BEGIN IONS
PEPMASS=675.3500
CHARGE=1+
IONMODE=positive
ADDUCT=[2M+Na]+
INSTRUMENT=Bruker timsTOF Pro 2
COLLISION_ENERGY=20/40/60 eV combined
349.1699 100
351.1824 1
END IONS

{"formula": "C20H23FN2O", "precursor_ion": "C40H46F2N4NaO2+"}
